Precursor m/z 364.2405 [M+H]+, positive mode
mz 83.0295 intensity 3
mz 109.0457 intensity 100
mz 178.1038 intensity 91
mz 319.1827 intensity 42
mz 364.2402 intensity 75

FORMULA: C20H30FN3O2
FRAGMENTS: 319.1827 C18H24FN2O2+, 178.1038 C11H13FN+, 109.0457 C7H6F+
SMILES: N1(Cc2ccc(F)cc2)CCCC1C(=O)NCC1(N(C)C)CCOCC1
INSTRUMENT: Bruker timsTOF Pro 2
COLLISION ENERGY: 20/40/60 eV combined
CCS: 182.2
